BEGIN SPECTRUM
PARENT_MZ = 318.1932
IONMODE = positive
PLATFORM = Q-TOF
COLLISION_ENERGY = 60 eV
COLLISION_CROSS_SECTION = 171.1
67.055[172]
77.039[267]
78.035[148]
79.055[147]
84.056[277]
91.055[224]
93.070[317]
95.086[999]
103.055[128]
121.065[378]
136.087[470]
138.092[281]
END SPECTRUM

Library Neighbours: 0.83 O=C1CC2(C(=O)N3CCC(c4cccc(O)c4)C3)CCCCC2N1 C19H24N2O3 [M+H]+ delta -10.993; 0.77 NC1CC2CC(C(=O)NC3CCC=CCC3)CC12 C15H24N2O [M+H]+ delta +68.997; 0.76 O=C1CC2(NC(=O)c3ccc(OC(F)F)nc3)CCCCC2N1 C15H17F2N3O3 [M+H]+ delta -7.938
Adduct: [M+H]+
Formula: C16H23N5O2
Precursor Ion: C16H24N5O2+
Fragments: 136.087 C7H10N3+, 121.065 C8H9O+, 95.086 C7H11+
Smiles: Cc1nc(C2CCCN2C(=O)C23CCCCC2NC(=O)C3)n[nH]1
